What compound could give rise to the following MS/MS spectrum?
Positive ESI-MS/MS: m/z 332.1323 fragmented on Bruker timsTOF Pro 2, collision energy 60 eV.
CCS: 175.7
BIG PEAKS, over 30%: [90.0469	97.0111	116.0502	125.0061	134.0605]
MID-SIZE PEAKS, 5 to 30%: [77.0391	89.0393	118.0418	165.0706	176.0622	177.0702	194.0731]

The [M+H]+ assignment implies a neutral mass of 332.1323 - 1.0073 = 331.1250 Da.
My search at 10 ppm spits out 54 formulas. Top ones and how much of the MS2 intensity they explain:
C18H21NO3S +2.4 ppm, 100%
C16H18FN5S -5.0 ppm, 100%
C12H22N5O2PS +5.6 ppm, 100%
C11H18FN7O2S +7.1 ppm, 100%
C18H21NO3S or C16H18FN5S? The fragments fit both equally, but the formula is C18H21NO3S (+2.4 ppm, RDBE 9).
Fragments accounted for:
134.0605 C8H8NO+, loss of C10H14O2S
125.0061 C6H5OS+, loss of C12H17NO2
116.0502 C8H6N+, loss of C10H16O3S
97.0111 C5H5S+, loss of C13H17NO3
90.0469 C7H6+, loss of C11H16NO3S
89.0393 C7H5+, loss of C11H17NO3S
77.0391 C6H5+, loss of C12H17NO3S; phenyl
Substructures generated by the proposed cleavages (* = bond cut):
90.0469 *Cc1ccccc1*
89.0393 *Cc1ccccc1*
77.0391 *c1ccccc1
Name: 2-[(benzenesulfonyl)methyl]-N-(2-methylpropyl)benzamide; Formula: C18H21NO3S; SMILES: CC(C)CNC(=O)c1ccccc1CS(=O)(=O)c1ccccc1
